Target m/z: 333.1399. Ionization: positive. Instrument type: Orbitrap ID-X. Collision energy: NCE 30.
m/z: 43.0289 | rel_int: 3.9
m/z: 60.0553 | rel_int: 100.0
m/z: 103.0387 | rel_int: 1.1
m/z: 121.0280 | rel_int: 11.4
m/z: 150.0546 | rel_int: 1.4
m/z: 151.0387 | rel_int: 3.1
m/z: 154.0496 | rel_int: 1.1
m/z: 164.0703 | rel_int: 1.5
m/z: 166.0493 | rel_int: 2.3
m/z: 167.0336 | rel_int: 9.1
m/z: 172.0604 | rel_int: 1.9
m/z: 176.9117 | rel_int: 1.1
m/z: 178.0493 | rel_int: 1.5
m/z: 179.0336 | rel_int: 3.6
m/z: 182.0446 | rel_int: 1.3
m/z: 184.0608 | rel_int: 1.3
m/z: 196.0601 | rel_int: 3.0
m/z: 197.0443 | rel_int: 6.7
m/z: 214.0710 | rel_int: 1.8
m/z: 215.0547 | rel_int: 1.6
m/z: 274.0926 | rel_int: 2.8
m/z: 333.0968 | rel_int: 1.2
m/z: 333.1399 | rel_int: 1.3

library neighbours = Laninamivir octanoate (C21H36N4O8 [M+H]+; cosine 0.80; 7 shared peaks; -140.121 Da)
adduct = [M+H]+
neutral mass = 332.1332
candidate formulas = C13H18F6N2O (+0.9 ppm), C23H21Cl (-1.7 ppm), C12H20N4O7 (-1.7 ppm), C13H21FN4O3S (+2.4 ppm), C12H23ClF2N2O4 (+3.6 ppm); 32 CHNOPSFCl formulas within 5 ppm
formula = C12H20N4O7
class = Carboxylic acids and derivatives / Carboxylic acid derivatives
groups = carboxylic acid; amide; alcohol; guanidine
smiles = C1(NC(C)=O)C(N=C(N)N)C=C(C(=O)O)OC1C(O)C(O)CO
name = Zanamivir
